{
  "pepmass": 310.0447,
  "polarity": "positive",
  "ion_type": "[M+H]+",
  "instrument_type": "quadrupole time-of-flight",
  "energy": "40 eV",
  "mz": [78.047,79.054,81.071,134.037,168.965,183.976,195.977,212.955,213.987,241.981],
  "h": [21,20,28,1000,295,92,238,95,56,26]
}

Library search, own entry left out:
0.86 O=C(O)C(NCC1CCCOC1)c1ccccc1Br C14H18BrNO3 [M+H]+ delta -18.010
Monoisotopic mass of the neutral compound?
309.0364
What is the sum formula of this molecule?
C14H16BrNO2
What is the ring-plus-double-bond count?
7
Suggested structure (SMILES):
O=C(O)C(c1ccccc1Br)N1CCC2CC2C1
